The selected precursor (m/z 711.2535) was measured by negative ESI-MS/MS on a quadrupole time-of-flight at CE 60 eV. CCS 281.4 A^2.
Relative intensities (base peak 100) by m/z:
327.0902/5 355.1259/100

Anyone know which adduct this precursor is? [2M-H]-
Chemical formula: C18H20N4O2S
Substructures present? amide, lactam, thioether, benzene ring, pyrimidine
SMILES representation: c12cc(C(=O)Nc3cnc(C(C)(C)C)nc3)ccc1SCCC(=O)N2
